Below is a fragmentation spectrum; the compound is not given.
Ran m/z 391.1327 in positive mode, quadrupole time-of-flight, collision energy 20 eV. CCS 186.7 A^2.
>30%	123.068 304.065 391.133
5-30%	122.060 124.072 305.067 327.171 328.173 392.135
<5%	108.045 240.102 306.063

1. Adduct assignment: [M+H]+
2. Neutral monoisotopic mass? 390.1249
3. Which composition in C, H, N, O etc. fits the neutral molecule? C19H22N2O5S
4. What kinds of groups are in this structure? amide, methoxy, aniline nitrogen, sulfonamide, benzene ring, morpholine
5. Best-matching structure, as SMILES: C1COCCN1C(=O)c1ccc(C)c(S(=O)(=O)Nc2ccc(OC)cc2)c1
